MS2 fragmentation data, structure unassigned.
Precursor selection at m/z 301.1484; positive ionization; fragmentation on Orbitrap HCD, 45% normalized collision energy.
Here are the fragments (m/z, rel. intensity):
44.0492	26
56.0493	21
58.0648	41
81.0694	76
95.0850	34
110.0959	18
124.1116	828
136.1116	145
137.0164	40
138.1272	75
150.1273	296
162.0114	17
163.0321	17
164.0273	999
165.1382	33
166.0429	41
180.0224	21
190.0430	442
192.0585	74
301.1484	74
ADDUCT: [M+H]+
FORMULA: C16H20N4S
SMILES: c1cc2sc(N3CC(N4CC5CCCC5C4)C3)nc2cn1
